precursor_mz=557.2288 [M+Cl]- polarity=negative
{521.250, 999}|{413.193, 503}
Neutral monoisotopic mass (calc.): 522.2591. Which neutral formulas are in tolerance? C29H37F3O5 (+0.2 ppm), C27H34N6O5 (+0.6 ppm), C26H44ClFO5S (+2.3 ppm), C19H39ClN10O3S (-4.2 ppm); 140 CHNOPSFCl formulas within 5 ppm. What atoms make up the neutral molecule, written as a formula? C27H34N6O5. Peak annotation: 521.250 C27H33N6O5-, 413.193 C20H25N6O4-. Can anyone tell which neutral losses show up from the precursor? ClH (hydrogen chloride) to 521.250. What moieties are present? amide; methoxy; carbamate; benzene ring; piperazine; pyrimidine. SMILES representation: c1c(OC)c(OC)cc2nc(N3CCN(C(=O)OCc4ccccc4)C(C(=O)NC(C)(C)C)C3)nc(N)c12. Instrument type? Orbitrap ID-X. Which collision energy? NCE 15.
